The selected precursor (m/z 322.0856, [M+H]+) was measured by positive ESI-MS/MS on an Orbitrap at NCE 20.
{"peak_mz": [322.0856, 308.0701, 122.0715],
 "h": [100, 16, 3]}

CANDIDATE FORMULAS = C14H15N3O4S (0.0 ppm), C14H21ClFNS2 (-1.5 ppm), C14H13ClFN5O (-2.9 ppm), C15H11N7S (-4.2 ppm), C16H16ClNO4 (+4.8 ppm); 37 CHNOPSFCl formulas within 5 ppm
FORMULA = C14H15N3O4S
SMILES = COC(=O)c1ccc(S(=O)(=O)N2CCn3nccc3C2)cc1
